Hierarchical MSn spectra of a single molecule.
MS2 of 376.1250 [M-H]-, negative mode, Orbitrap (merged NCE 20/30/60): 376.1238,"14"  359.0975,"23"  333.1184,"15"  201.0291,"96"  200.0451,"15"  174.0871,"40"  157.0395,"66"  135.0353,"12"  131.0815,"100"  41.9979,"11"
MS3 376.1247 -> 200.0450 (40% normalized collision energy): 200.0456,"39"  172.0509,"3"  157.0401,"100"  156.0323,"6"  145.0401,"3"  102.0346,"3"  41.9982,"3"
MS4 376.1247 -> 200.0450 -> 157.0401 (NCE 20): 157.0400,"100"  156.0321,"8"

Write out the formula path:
C16H18N5O6- -(C6H12N2O4)-> C10H6N3O2- -(CHNO)-> C9H5N2O-
Question: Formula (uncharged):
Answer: C16H19N5O6
Question: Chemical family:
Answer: Organic acids and derivatives / Carboxylic acids and derivatives
Question: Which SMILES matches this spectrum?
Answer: NC(=O)NCCCC(NC(=O)Cn1c(=O)[nH]c2ccccc2c1=O)C(=O)O
